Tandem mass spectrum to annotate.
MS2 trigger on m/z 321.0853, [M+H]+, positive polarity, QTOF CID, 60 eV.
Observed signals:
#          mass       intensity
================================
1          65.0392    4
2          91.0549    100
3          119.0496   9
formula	C16H11F3N2O2
smiles	c1(C)ccccc1-c1nc(-c2ccccc2OC(F)(F)F)no1
